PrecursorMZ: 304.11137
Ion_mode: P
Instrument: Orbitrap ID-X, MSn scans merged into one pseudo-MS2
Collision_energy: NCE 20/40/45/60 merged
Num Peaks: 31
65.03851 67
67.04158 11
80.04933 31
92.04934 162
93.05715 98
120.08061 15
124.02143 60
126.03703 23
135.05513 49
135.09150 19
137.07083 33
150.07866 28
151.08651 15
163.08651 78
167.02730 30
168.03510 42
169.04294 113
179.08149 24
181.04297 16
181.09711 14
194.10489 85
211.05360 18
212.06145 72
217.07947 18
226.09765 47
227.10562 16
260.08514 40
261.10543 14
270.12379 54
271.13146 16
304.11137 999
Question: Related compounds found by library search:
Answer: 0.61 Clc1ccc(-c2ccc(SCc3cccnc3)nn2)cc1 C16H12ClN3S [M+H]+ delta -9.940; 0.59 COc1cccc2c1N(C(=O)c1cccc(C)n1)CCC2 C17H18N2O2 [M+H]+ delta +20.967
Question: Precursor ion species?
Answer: [M+H]+
Question: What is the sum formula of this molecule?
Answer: C15H17N3O2S
Question: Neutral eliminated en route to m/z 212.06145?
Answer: C6H6N
Question: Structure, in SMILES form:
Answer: O=c1nc(SCc2ccncc2)c2c(n1CCO)CCC2
